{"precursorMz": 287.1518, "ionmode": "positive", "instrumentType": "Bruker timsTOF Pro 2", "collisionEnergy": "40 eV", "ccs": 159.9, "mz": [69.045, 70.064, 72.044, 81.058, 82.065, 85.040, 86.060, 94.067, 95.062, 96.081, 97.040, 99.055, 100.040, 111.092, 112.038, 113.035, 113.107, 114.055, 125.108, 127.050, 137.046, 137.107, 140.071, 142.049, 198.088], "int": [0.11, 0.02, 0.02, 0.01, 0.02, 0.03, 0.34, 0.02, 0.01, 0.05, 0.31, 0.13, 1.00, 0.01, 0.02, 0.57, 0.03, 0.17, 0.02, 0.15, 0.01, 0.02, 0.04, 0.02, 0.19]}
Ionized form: [M+H]+. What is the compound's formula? C12H19FN4O3. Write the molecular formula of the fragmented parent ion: C12H20FN4O3+. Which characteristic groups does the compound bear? amide, secondary amine. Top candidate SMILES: Cc1noc(COCC(=O)N2CCNCC(C)(F)C2)n1.
